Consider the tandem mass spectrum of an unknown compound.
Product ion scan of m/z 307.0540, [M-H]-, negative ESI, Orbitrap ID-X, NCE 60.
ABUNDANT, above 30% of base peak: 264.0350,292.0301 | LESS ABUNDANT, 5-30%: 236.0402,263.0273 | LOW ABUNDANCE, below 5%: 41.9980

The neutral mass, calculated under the [M-H]- assumption, is 307.0540 + 1.0073 = 308.0613 Da.
Elemental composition C17H12N2O2S (-2.2 ppm, RDBE 13), picked from 36 formulas within 5 ppm.
Working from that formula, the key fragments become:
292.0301 C16H8N2O2S-, loss of a methyl radical (CH3)
264.0350 C15H8N2OS-, loss of C2H3O
263.0273 C15H7N2OS-, loss of C2H4O
Fragment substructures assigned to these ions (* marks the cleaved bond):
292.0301 *Oc1cccc(-c2cc(-c3cccs3)c(C#N)c(=O)[nH]2)c1
The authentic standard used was 6-(3-methoxyphenyl)-2-oxo-4-(2-thienyl)-1,2-dihydro-3-pyridinecarbonitrile, C17H12N2O2S, SMILES COc1cccc(-c2cc(-c3cccs3)c(C#N)c(=O)[nH]2)c1.
